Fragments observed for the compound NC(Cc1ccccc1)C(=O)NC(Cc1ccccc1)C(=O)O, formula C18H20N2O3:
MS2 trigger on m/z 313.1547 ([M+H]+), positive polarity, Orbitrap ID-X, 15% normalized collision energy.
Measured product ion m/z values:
+++ over 30%: m/z 120.0806 [C8H10N+]
++ 5 to 30%: m/z 166.0864 [C9H12NO2+]
+ up to 5%: m/z 313.1561 [C18H21N2O3+]
